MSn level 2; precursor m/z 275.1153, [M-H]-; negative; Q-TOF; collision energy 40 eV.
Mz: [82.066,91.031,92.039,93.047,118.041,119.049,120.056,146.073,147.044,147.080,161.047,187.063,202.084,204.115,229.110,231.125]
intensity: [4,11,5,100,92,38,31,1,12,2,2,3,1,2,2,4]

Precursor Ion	C13H15N4O3-
Fragments	231.125 C12H15N4O-; 120.056 C6H6N3-; 118.041 C6H4N3-
Formula	C13H16N4O3
Rdbe	8
Groups	carboxylic acid, amide, imidazole
Smiles	O=C(O)C(CCCC)NC(=O)c1cnc2cccnn12
